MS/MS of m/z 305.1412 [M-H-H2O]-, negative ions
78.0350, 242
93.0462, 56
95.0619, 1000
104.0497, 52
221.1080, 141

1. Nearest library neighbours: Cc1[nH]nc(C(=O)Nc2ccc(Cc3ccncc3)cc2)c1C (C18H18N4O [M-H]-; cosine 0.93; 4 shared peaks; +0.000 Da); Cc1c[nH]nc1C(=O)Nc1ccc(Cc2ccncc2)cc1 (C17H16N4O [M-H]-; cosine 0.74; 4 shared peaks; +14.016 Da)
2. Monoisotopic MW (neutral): 324.1586
3. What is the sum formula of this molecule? C18H20N4O2
4. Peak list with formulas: 104.0497 C7H6N-; 95.0619 C5H7N2-; 93.0462 C5H5N2-; 78.0350 C5H4N-
5. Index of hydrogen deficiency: 11
6. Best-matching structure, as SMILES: COc1ccc2[nH]cc(CC(=O)N3CCCC3c3ncc[nH]3)c2c1
7. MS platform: Bruker timsTOF Pro 2
8. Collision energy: 60 eV
9. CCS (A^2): 184.7
